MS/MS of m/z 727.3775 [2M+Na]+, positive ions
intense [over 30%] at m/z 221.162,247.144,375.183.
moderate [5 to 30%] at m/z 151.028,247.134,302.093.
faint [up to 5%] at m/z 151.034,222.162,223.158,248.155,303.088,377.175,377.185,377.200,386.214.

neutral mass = 352.1933
formula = C17H28N4O2S
groups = amide; urea; thiazole
name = 1-{[(4,5-dimethyl-1,3-thiazol-2-yl)carbamoyl]amino}-N,N-diethylcyclohexane-1-carboxamide
smiles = CCN(CC)C(=O)C1(NC(=O)Nc2nc(C)c(C)s2)CCCCC1
instrument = Bruker timsTOF Pro 2
collision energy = 40 eV
ccs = 282.9
